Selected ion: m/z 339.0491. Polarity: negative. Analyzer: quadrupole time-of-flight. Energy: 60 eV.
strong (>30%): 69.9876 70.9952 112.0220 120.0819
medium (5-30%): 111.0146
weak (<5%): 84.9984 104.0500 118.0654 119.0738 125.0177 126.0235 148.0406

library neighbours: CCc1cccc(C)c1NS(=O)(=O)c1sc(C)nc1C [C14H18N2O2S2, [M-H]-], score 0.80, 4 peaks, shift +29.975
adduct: [M-H]-
neutral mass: 340.0551
formula: C14H16N2O4S2
precursor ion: C14H15N2O4S2-
fragments: 120.0819 C8H10N-, 112.0220 C5H6NS-, 111.0146 C5H5NS-
smiles: Cc1nc(C)c(S(=O)(=O)Nc2ccc(C(=O)O)c(C)c2C)s1
